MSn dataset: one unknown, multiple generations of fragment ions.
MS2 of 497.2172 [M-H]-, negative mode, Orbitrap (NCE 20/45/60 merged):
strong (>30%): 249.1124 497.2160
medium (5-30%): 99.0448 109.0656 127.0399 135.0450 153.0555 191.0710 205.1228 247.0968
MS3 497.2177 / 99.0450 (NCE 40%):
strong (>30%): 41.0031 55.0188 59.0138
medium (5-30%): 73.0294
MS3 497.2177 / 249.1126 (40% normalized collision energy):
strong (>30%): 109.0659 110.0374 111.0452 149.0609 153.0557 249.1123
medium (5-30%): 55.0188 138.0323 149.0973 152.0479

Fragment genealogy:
C28H33O8-, minus C23H26O6 gives C5H7O2-
C28H33O8-, minus C14H16O4 gives C14H17O4-
FORMULA: C28H34O8
NAME: Dihydrotrichotetronine
SMILES: CC=CC=CC(O)=C1C(=O)C2(C)C(=O)C(C)(O)C1C(C1(C)OC(=O)C(C)=C1O)C2C(=O)CCC=CC
